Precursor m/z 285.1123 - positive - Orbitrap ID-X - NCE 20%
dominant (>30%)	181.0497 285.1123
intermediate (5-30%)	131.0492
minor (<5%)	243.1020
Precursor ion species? [M+H]+. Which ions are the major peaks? 181.0497 C9H9O4+, 131.0492 C9H7O+. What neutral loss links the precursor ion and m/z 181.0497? C8H8. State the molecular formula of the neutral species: C17H16O4. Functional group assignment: ketone, phenol, methoxy, benzene ring. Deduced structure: COc1cc(O)c(C(=O)C=Cc2ccccc2)c(OC)c1. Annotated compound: Flavokawain b. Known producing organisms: Piper methysticum, Piper majusculum, Persicaria ferruginea and others.
